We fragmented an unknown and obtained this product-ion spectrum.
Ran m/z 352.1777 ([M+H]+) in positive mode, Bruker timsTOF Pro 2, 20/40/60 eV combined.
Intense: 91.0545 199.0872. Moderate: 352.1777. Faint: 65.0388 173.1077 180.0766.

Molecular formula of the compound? C19H21N5O2
What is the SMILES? Cc1c(C(=O)NC2CC(O)C2n2cccn2)cnn1Cc1ccccc1
